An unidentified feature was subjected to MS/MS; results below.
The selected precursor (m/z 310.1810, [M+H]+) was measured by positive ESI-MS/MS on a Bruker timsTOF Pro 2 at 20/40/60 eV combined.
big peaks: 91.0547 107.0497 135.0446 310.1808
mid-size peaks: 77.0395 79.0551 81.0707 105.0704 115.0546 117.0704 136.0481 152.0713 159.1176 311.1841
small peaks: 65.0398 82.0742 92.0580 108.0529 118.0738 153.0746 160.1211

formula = C20H23NO2
smiles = CC1(c2ccccc2)CCC(NCc2ccc(C(=O)O)cc2)C1
